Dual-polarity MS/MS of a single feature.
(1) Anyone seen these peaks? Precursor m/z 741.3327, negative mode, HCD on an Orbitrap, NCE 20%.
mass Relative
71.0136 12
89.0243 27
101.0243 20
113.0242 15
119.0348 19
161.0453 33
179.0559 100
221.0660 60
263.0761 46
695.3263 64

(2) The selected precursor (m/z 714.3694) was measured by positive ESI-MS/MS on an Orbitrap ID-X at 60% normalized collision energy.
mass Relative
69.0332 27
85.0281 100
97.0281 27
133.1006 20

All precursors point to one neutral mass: 696.3345 from 741.3327 as [M+HCOO]-; 696.3356 from 714.3694 as [M+NH4]+.
Q: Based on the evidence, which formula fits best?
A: C35H52O14
Q: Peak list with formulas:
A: from the [M+HCOO]- precursor, 695.3263 C35H51O14-, 263.0761 C10H15O8-, 221.0660 C8H13O7-, 179.0559 C6H11O6-, 161.0453 C6H9O5-
Q: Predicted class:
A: Lipids and lipid-like molecules > Steroids and steroid derivatives > Steroidal glycosides
Q: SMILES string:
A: O1C(CO)C(O)C(OC2OC(CO)C(O)C(O)C2O)C(O)C1OC1CCC2(C)C(=CCC3C2CCC2(C)C(=C4COC(=O)C4)CCC32O)C1
